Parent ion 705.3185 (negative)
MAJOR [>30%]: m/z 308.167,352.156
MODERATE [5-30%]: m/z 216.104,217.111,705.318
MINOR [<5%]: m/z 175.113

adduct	[2M-H]-
formula	C21H23NO4
fragments	352.156 C21H22NO4-, 308.167 C20H22NO2-, 217.111 C13H15NO2-, 216.104 C13H14NO2-, 175.113 C12H15O-
smiles	Cc1ccc(C2(C(=O)Nc3cccc(CC(=O)O)c3)CCOCC2)cc1
name	2-{3-[4-(4-methylphenyl)oxane-4-amido]phenyl}acetic acid
instrument	Bruker timsTOF Pro 2
collision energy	stepped 20/40/60 eV
ccs	249.7
